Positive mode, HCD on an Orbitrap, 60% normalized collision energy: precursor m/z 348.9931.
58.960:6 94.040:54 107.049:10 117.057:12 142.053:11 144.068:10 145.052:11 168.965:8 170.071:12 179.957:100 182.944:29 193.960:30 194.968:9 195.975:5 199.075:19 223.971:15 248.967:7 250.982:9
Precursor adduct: [M+H]+. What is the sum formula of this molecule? C13H9BrN4O3. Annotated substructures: imide; urea; benzene ring; aryl bromide. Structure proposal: N(=Cc1ncc(-c2ccc(Br)cc2)o1)N1CC(=O)NC1=O. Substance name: Azumolene.
